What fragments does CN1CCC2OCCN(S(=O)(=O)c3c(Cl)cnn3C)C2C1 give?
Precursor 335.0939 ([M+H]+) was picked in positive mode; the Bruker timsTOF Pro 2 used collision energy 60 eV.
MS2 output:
strong (>30%): 73.980 80.037 82.066 83.073 94.066 96.081 98.097 131.001 178.968
medium (5-30%): 84.081 98.061 125.108
